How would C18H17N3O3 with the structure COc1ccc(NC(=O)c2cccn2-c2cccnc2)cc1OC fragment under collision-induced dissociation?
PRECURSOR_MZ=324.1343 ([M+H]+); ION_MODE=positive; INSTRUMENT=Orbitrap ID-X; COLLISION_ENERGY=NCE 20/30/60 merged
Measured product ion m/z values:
ABUNDANT (over 30%): 145.0759	171.0554	324.1342
LESS ABUNDANT (5 to 30%): 116.0494	143.0604	152.0706	154.0861
LOW ABUNDANCE (up to 5%): 118.0651	123.0679	134.0600	172.0630
